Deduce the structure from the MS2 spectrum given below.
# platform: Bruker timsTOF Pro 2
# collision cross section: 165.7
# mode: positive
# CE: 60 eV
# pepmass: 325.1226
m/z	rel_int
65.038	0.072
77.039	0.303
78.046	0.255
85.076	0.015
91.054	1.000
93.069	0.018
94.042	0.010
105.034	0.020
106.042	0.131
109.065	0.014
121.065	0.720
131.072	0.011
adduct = [M+H]+
formula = C15H20N2O4S
smiles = CCCc1noc(C(C)S(=O)(=O)Cc2cccc(OC)c2)n1
